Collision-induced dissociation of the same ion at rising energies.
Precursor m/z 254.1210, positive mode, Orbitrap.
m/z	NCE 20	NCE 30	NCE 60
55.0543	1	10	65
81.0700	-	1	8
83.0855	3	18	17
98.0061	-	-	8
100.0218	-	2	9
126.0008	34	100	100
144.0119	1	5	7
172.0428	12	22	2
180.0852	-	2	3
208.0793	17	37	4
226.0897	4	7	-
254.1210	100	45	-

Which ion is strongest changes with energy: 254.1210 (C13H20NO2S+) at the low end, 126.0008 (C5H4NOS+) at the high end.
{"adduct": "[M+H]+", "fragments": "208.0793 C11H14NOS+; 172.0428 C7H10NO2S+; 126.0008 C5H4NOS+; 83.0855 C6H11+; 55.0543 C4H7+", "formula": "C13H19NO2S", "smiles": "CCOC(=O)c1c(C2CCCCC2)csc1N", "name": "ethyl 2-amino-4-cyclohexylthiophene-3-carboxylate"}
